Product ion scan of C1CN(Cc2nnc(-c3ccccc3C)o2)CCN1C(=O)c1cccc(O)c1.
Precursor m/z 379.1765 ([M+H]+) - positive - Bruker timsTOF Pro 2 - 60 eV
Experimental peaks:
121.029 100 C7H5O2+
93.034 40 C6H5O+
164.071 3 C9H10NO2+
65.039 3 C5H5+
CCS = 199.6
